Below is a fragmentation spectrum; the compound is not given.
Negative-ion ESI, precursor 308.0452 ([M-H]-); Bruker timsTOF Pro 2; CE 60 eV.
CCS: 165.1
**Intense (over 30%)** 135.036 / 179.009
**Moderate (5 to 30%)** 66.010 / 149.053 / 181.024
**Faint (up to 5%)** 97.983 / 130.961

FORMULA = C12H12FN5S2
NAME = 5-{[(1-ethyl-5-fluoro-1H-1,3-benzodiazol-2-yl)methyl]sulfanyl}-1,3,4-thiadiazol-2-amine
SMILES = CCn1c(CSc2nnc(N)s2)nc2cc(F)ccc21
